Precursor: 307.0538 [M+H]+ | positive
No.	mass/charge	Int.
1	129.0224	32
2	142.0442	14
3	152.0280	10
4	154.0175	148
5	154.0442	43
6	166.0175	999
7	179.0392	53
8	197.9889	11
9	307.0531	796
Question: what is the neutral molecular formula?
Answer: C12H11ClN6S
Question: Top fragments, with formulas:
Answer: 154.0442 C6H8N3S+
Question: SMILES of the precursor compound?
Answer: Clc1ccc2nnc(CNc3nc(C4CC4)ns3)n2c1
Question: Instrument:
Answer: Bruker timsTOF Pro 2
Question: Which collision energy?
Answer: 20 eV
